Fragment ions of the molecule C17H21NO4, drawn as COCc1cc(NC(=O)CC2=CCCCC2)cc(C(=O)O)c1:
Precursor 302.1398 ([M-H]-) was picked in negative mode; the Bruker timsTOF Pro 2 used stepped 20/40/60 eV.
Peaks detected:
- 105.059 (3)
- 106.066 (11)
- 136.077 (59)
- 146.061 (6)
- 176.072 (3)
- 226.124 (4)
- 258.151 (85)
- 302.141 (100)
CCS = 179.7
